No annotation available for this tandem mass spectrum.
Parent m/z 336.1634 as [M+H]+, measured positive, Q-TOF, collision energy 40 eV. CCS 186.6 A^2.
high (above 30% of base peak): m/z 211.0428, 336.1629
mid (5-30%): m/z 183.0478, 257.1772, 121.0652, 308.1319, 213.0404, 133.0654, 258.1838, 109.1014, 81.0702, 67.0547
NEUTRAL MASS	335.1555
PRECURSOR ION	C18H26NO3S+
FRAGMENTS	308.1319 C16H22NO3S+; 257.1772 C17H23NO+; 211.0428 C10H11O3S+; 183.0478 C9H11O2S+; 121.0652 C8H9O+
NEUTRAL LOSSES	C2H4 (ethylene) to 308.1319
FORMULA	C18H25NO3S
RDBE	7
GROUPS	amide, benzene ring, piperidine
NAME	7-(5-methanesulfonyl-2,3-dimethylbenzoyl)-7-azaspiro[3.5]nonane
SMILES	O=C(c1cc(S(C)(=O)=O)cc(C)c1C)N1CCC2(CCC2)CC1
